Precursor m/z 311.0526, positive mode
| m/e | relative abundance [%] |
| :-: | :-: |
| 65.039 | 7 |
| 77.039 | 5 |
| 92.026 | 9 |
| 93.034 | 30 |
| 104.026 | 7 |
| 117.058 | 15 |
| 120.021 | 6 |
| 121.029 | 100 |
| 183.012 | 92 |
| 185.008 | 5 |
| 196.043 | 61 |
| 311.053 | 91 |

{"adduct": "[M+H]+", "candidate_formulas": "C12H14Cl2F2N2O (+0.6 ppm), C7H11ClF4N4O3 (-0.8 ppm), C13H14N2O3S2 (+2.4 ppm), C13H9ClF2N4O (+6.5 ppm); 82 CHNOPSFCl formulas within 10 ppm", "formula": "C13H14N2O3S2", "precursor_ion": "C13H15N2O3S2+", "groups": "amide, sulfone, benzene ring, thiazole", "smiles": "Cc1csc(N(C)C(=O)c2ccc(S(C)(=O)=O)cc2)n1", "name": "4-methanesulfonyl-N-methyl-N-(4-methyl-1,3-thiazol-2-yl)benzamide", "instrument": "Bruker timsTOF Pro 2", "collision_energy": "stepped 20/40/60 eV", "ccs": "173.6"}
